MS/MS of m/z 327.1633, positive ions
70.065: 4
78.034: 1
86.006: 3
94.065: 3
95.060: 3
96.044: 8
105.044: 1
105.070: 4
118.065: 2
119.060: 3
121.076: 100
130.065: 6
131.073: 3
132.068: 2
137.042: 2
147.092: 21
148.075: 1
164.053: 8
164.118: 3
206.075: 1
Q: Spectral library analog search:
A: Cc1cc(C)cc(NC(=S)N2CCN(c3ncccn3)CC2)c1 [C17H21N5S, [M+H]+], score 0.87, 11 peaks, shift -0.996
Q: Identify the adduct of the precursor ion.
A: [M+H]+
Q: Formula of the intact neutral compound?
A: C18H22N4S
Q: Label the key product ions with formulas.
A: 164.053 C9H10NS+; 147.092 C9H11N2+; 130.065 C9H8N+; 121.076 C7H9N2+; 105.070 C8H9+
Q: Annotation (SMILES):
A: C1CN(c2ccccn2)CCN1C(=S)Nc1ccc(C)cc1C
Q: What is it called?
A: N-(2,4-dimethylphenyl)-4-pyridin-2-ylpiperazine-1-carbothioamide
Q: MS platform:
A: Orbitrap ID-X
Q: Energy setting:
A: NCE 60
